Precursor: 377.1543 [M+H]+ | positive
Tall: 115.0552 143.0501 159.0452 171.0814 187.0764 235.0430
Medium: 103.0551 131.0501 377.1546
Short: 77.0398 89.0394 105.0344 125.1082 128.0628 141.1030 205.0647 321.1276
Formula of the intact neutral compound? C19H24N2O4S. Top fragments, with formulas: 321.1276 C16H21N2O3S+, 235.0430 C12H11O3S+, 171.0814 C12H11O+, 143.0501 C10H7O+, 115.0552 C9H7+. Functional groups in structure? amide; sulfonamide; benzene ring; pyrrolidine. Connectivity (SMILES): CCOc1ccc(S(=O)(=O)NC2CCN(C(=O)CC)C2)c2ccccc12. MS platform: Bruker timsTOF Pro 2. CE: stepped 20/40/60 eV.
